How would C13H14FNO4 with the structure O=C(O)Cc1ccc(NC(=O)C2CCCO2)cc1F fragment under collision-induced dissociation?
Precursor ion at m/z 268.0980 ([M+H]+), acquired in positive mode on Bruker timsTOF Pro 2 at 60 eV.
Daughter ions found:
(71.050,90%) <C4H7O+>
(75.023,5%) <C6H3+>
(77.039,80%)
(78.035,11%)
(80.014,12%)
(81.014,11%)
(95.030,19%) <C6H4F+>
(97.045,40%) <C6H6F+>
(102.035,8%)
(104.049,21%) <C7H6N+>
(106.029,13%)
(107.030,100%) <C7H4F+>
(108.038,6%) <C7H5F+>
(124.056,72%) <C7H7FN+>
(125.040,8%) <C7H6FO+>
(126.036,50%)
(133.047,5%)
(148.056,8%) <C9H7FN+>
(161.064,13%) <C10H8FN+>
(162.070,12%)
CCS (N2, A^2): 162.8
